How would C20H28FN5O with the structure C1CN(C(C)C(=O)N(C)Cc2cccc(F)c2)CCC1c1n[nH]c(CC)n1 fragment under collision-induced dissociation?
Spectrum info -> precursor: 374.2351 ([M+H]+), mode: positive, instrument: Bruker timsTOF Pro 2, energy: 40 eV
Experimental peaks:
207.1611 999
150.1036 122
110.0973 93
164.1192 30
